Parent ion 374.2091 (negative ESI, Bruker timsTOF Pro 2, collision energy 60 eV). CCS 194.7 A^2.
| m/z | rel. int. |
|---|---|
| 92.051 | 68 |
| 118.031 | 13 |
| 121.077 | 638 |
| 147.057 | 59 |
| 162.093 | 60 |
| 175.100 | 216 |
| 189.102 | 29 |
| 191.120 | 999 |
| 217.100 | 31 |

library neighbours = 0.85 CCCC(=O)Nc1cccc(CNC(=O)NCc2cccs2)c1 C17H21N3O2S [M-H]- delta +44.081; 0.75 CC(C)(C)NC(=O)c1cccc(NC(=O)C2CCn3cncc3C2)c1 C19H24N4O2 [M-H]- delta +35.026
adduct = [M+HCOO]-
formula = C19H27N3O2
smiles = CC(C)C(=O)Nc1cccc(CNC(=O)NCC2CC=CCC2)c1
